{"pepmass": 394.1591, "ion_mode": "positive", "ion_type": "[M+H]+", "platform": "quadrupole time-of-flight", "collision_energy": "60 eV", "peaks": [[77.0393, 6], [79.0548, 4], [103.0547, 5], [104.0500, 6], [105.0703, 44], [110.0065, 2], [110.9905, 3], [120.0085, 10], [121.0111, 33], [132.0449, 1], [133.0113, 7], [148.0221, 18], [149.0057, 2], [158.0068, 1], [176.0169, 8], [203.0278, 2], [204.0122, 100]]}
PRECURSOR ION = C22H24N3O2S+
FRAGMENTS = 204.0122 C10H6NO2S+, 176.0169 C9H6NOS+, 148.0221 C8H6NS+, 120.0085 C6H2NO2+, 105.0703 C8H9+, 104.0500 C7H6N+, 103.0547 C8H7+, 77.0393 C6H5+
DIAGNOSTIC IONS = 77.0393 = phenyl
FORMULA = C22H23N3O2S
RDBE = 13
SMILES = Cc1ccccc1CN1CCN(C(=O)c2ccc(-c3cccs3)[nH]c2=O)CC1
